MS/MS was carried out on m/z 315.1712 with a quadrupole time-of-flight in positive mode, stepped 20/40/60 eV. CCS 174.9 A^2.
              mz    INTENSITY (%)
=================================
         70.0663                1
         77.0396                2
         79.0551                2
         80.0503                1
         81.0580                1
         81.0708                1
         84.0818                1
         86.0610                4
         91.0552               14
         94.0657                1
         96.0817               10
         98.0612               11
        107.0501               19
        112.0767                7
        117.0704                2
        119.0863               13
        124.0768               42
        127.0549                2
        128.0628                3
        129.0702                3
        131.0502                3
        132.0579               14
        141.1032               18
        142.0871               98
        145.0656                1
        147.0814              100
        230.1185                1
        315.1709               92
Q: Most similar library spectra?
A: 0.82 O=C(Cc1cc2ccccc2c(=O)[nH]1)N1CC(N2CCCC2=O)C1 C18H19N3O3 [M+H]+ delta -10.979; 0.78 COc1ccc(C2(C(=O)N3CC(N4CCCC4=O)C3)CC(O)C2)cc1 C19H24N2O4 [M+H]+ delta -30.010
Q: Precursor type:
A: [M+H]+
Q: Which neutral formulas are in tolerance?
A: C18H22N2O3 (+2.8 ppm), C18H22F4 (-5.9 ppm), C13H28FO5P (-6.1 ppm), C13H28F2N2S2 (-7.2 ppm), C18H25ClF2 (+8.4 ppm); 35 CHNOPSFCl formulas within 10 ppm
Q: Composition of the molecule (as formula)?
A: C18H22N2O3
Q: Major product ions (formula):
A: 147.0814 C10H11O+; 141.1032 C7H13N2O+; 132.0579 C9H8O+; 124.0768 C7H10NO+; 119.0863 C9H11+; 107.0501 C7H7O+; 98.0612 C5H8NO+; 91.0552 C7H7+
Q: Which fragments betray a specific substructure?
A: 91.0552 = benzyl/tropylium
Q: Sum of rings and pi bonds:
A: 9
Q: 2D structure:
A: O=C(C1CCCc2c(O)cccc21)N1CC(N2CCCC2=O)C1
